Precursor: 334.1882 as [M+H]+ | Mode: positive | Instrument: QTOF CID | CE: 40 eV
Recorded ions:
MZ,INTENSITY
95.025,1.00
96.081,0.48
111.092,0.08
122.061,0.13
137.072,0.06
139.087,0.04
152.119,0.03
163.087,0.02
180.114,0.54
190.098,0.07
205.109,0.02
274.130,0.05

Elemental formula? C16H23N5O3. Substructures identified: amide, alcohol, piperidine, pyrazole. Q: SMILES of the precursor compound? O=C(c1ccnn1C(C)C)N1CCCC(O)(Cc2nc(C)no2)C1. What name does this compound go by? 3-[(3-methyl-1,2,4-oxadiazol-5-yl)methyl]-1-[1-(propan-2-yl)-1H-pyrazole-5-carbonyl]piperidin-3-ol.
